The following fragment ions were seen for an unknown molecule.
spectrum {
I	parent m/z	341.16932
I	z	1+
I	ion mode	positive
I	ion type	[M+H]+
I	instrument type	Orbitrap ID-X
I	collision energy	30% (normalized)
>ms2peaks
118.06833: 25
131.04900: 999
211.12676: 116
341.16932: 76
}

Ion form [M+H]+; neutral M computed as 341.16932 - 1.0073 = 340.1620.
A 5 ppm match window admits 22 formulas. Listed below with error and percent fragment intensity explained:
C17H25FN2O2S -0.1 ppm, 100%
C20H24N2OS +3.3 ppm, 100%
C12H20N8O4 +3.8 ppm, 98%
Coverage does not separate C20H24N2OS from C17H25FN2O2S; the formula is C20H24N2OS (+3.3 ppm, RDBE 10).
Which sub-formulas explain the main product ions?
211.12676 C11H19N2S+, loss of C9H6O
131.04900 C9H7O+, loss of C11H18N2S
Spectrum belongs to Cinanserin (C20H24N2OS); structure given as CN(C)CCCSc1ccccc1NC(=O)C=Cc1ccccc1.
Into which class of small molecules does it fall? Cinnamic acid amides
